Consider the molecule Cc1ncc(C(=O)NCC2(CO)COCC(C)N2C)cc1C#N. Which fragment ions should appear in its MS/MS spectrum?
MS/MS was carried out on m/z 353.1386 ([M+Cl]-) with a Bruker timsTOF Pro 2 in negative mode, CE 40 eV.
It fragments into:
LARGE: m/z 142.087 [C7H12NO2-], 117.046 [C7H5N2-], 317.162 [C16H21N4O3-]
MEDIUM: m/z 160.051 [C8H6N3O-]
SMALL: m/z 228.104, 160.056, 287.152 [C15H19N4O2-], 110.062 [C6H8NO-], 199.105
Ion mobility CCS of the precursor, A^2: 194.8
